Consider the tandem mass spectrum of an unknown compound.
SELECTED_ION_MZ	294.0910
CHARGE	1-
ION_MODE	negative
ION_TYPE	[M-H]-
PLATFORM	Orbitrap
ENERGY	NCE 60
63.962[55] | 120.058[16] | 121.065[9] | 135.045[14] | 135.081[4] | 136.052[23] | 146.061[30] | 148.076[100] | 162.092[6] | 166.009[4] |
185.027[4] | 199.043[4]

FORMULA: C13H17N3O3S
SMILES: COc1cc(C)c(S(=O)(=O)Nc2cn[nH]c2C)cc1C
